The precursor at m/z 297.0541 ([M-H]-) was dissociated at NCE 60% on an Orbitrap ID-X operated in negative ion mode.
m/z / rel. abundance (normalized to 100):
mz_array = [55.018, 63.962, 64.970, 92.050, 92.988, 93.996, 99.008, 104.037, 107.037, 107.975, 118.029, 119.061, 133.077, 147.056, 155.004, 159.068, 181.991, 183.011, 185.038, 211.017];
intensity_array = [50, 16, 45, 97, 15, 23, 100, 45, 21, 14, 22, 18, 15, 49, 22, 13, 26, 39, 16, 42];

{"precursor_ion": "C12H13N2O5S-", "fragments": "99.008 C4H3O3-, 92.050 C6H6N-, 55.018 C3H3O-", "formula": "C12H14N2O5S", "smiles": "CNS(=O)(=O)c1ccc(N2CC(C(=O)O)CC2=O)cc1"}
